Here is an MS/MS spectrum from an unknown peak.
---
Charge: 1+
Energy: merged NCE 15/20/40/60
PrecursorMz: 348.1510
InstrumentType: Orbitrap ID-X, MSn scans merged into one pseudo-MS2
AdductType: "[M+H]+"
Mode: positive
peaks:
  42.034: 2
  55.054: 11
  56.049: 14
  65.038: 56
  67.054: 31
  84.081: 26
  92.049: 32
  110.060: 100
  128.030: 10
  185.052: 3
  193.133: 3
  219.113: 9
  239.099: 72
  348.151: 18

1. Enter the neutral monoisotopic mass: 347.1445
2. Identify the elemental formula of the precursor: C18H20F2N3O2+
3. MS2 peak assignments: 239.099 C12H13F2N2O+, 110.060 C6H8NO+, 92.049 C6H6N+, 67.054 C5H7+, 65.038 C5H5+
4. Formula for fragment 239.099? C12H13F2N2O+
5. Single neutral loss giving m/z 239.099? C6H7NO
6. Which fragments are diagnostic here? 84.081 = tetrahydropyridinium (piperidine type)
7. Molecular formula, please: C18H19F2N3O2
8. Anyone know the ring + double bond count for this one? 10
9. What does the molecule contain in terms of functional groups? urea, benzene ring, pyridine, piperidine, aryl fluoride
10. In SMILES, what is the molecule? Cc1cccc(OC2CCN(C(=O)Nc3c(F)cccc3F)CC2)n1
